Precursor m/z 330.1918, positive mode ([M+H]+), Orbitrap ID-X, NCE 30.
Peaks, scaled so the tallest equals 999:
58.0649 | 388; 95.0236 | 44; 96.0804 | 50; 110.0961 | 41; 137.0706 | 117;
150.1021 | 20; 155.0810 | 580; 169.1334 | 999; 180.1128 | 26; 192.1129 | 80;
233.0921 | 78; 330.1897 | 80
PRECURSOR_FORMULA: C17H24N5O2+
Precursor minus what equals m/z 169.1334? C8H7N3O
Determine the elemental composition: C17H23N5O2
RDBE: 9
Key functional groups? amide; tertiary amine; pyridine; piperidine
Proposed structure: CC(=O)NCC1CCCN(Cc2noc(-c3cncc(C)c3)n2)C1
What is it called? N-[(1-{[5-(5-methylpyridin-3-yl)-1,2,4-oxadiazol-3-yl]methyl}piperidin-3-yl)methyl]acetamide
